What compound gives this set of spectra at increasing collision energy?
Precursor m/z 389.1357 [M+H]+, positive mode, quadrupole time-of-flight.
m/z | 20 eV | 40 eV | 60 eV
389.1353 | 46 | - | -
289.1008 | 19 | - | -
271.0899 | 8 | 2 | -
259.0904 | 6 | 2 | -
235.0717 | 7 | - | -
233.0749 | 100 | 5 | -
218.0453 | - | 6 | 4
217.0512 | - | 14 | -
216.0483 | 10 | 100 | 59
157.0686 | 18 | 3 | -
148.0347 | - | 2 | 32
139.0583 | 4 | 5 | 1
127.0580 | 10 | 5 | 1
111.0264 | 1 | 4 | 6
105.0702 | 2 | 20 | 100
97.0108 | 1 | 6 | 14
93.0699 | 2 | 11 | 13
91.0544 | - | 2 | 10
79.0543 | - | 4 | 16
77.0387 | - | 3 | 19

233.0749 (C12H13N2OS+) is most intense at low collision energy but is overtaken by 105.0702 (C8H9+) at high collision energy.
Note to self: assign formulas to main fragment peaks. 289.1008 C15H17N2O2S+; 233.0749 C12H13N2OS+; 216.0483 C12H10NOS+; 157.0686 C8H13OS+; 105.0702 C8H9+; 97.0108 C5H5S+; 93.0699 C7H9+; 91.0544 C7H7+. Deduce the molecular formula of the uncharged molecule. C20H24N2O2S2. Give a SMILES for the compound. O1CCC(NC(=O)c2csc(Cc3ccc(C)cc3)n2)CC12CCSC2. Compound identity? 2-[(4-methylphenyl)methyl]-N-{6-oxa-2-thiaspiro[4.5]decan-9-yl}-1,3-thiazole-4-carboxamide.
